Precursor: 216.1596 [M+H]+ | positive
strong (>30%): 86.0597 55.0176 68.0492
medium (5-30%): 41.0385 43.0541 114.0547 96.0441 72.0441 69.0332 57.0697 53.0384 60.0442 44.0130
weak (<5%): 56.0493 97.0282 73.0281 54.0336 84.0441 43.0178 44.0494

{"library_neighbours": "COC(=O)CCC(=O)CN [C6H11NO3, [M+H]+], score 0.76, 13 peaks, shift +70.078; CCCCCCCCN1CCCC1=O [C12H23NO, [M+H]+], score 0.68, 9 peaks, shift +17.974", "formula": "C11H21NO3", "precursor_ion": "C11H22NO3+", "fragments": "114.0547 C5H8NO2+; 96.0441 C5H6NO+; 86.0597 C4H8NO+; 72.0441 C3H6NO+; 68.0492 C4H6N+; 55.0176 C3H3O+; 43.0541 C3H7+; 41.0385 C3H5+", "diagnostic_ions": "57.0697 = butyl cation", "class": "Amino acids, peptides, and analogues", "smiles": "C(=O)(CCC(=O)CN)OCCCCCC", "name": "Hexaminolevulinate", "instrument": "Orbitrap ID-X", "collision_energy": "NCE 60"}
